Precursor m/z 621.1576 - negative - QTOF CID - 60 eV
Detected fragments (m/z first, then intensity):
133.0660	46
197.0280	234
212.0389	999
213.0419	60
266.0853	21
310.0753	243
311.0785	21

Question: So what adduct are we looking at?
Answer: [2M-H]-
Question: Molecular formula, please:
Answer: C14H17NO5S
Question: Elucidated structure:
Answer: CC1Cc2cc(S(=O)(=O)NC3CC(C(=O)O)C3)ccc2O1
Question: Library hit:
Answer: 3-(2-methyl-2,3-dihydro-1-benzofuran-5-sulfonamido)cyclobutane-1-carboxylic acid
